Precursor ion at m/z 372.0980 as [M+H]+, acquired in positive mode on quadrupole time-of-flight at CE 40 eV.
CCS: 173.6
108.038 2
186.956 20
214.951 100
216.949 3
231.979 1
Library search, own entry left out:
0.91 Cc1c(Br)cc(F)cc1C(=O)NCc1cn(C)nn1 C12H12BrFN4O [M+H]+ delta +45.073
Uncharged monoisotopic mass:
371.0896
MolecularFormula:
C17H23BrFNO2
Which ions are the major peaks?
214.951 C8H5BrFO+, 186.956 C7H5BrF+
Detected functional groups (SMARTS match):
amide, benzene ring, aryl fluoride, aryl bromide
Enter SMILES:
Cc1ccc(F)c(Br)c1C(=O)NCC(C)(C)C1CCOCC1
